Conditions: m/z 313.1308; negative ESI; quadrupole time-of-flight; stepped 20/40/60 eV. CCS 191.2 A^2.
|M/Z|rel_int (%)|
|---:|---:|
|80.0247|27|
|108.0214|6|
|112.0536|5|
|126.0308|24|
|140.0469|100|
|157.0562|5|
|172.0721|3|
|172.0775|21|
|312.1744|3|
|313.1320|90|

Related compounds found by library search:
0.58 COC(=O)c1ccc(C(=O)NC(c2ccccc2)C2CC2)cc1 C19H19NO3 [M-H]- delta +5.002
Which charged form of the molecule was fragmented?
[M-H]-
Formula:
C16H18N4O3
Fragment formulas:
140.0469 C5H6N3O2-; 126.0308 C4H4N3O2-; 80.0247 C3H2N3-
Groups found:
ester, amide, methoxy, benzene ring
Structure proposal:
COC(=O)c1ncn(CC(=O)NC(c2ccccc2)C2CC2)n1
Known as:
methyl 1-({[cyclopropyl(phenyl)methyl]carbamoyl}methyl)-1H-1,2,4-triazole-3-carboxylate
